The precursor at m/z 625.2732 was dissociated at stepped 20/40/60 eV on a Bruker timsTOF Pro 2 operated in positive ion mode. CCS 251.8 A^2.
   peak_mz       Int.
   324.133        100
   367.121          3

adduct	[2M+Na]+
formula	C16H19N3O3
fragments	324.133 C16H19N3NaO3+
